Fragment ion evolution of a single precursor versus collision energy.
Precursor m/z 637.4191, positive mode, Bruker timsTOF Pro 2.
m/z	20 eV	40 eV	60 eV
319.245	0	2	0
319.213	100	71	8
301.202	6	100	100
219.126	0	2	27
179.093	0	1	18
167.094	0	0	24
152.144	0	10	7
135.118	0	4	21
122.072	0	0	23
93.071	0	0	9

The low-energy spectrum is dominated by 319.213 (C17H27N4O2+), the high-energy spectrum by 301.202 (C17H25N4O+).
1. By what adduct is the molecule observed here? [2M+H]+
2. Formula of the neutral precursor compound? C17H26N4O2
3. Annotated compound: 2-{1-[6-methyl-2-(methylamino)pyrimidine-4-carbonyl]pyrrolidin-2-yl}cyclohexan-1-ol
4. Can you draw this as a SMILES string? C1CCC(O)C(C2CCCN2C(=O)c2cc(C)nc(NC)n2)C1
